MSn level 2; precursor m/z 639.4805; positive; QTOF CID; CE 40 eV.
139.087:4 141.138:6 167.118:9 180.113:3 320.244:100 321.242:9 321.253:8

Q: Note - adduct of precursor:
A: [2M+H]+
Q: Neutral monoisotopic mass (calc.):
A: 319.2372
Q: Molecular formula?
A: C17H29N5O
Q: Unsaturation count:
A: 6
Q: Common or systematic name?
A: (1R)-N-[3,5-dimethyl-1-(propan-2-yl)-1H-pyrazol-4-yl]-3-methyl-3,9-diazabicyclo[4.2.1]nonane-9-carboxamide
Q: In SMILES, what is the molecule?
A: N(C(=O)N1C2CCC1CN(C)CC2)c1c(C)nn(C(C)C)c1C
